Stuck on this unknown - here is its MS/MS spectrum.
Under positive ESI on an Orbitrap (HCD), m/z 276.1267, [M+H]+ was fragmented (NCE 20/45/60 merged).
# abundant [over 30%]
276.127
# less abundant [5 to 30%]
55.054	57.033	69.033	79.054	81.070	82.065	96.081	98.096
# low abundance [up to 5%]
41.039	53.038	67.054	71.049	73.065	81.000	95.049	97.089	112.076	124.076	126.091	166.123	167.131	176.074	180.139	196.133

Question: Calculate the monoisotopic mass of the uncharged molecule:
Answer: 275.1191
Question: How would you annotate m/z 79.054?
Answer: C6H7+
Question: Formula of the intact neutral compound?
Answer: C12H21NO4S
Question: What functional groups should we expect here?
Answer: amide; piperidine
Question: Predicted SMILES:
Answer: CC1(C(=O)N2CCC(CS(C)(=O)=O)CC2)COC1
